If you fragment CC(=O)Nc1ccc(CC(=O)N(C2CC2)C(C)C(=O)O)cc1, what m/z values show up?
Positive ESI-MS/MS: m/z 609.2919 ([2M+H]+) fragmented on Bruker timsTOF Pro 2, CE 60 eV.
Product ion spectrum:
84.081 100.0 [C5H10N+]
106.066 41.9 [C7H8N+]
130.088 44.5 [C6H12NO2+]
148.076 31.7 [C9H10NO+]
159.083 3.8
287.139 3.1 [C16H19N2O3+]
